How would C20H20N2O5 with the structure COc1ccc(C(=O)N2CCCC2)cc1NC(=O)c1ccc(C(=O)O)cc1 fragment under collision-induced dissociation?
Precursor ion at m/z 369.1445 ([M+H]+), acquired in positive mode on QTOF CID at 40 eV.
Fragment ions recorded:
MZ:
298.0720 282.0769 270.0768 149.0244 121.0296
Relative intensity:
0.52 0.68 0.08 1.00 0.14
label:
[C16H12NO5+] [C16H12NO4+] [C15H12NO4+] [C8H5O3+] [C7H5O2+]
